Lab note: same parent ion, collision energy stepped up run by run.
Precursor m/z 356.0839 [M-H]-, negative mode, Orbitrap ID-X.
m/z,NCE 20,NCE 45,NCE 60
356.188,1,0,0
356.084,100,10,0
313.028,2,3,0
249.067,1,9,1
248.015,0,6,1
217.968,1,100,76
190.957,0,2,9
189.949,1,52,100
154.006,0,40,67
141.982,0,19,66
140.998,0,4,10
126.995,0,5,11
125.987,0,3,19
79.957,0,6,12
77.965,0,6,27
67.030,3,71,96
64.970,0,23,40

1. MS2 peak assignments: 217.968 C7H5ClNO3S-, 126.995 C6H4ClO-, 79.957 O3S-, 77.965 NO2S-, 67.030 C3H3N2-, 64.970 HO2S-
2. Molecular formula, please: C15H20ClN3O3S
3. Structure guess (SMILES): c1nccn1CCCNS(=O)(=O)c1ccc(Cl)c(OCCC)c1
